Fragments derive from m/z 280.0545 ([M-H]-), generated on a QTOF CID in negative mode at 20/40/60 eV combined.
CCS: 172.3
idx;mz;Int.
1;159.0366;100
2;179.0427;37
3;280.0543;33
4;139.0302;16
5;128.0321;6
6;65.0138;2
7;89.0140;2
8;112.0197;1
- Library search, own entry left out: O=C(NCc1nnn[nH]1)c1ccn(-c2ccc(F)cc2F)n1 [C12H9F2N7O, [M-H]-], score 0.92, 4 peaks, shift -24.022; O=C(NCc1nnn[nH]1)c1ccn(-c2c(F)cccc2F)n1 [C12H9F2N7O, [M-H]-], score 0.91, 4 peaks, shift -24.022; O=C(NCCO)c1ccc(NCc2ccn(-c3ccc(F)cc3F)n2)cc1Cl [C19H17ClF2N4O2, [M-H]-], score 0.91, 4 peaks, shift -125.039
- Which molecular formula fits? C12H9F2N3O3
- What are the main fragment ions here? 179.0427 C9H5F2N2-; 159.0366 C9H4FN2-; 139.0302 C9H3N2-
- Output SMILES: O=C(O)CNC(=O)c1ccn(-c2c(F)cccc2F)n1
- Common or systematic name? 2-{[1-(2,6-difluorophenyl)-1H-pyrazol-3-yl]formamido}acetic acid
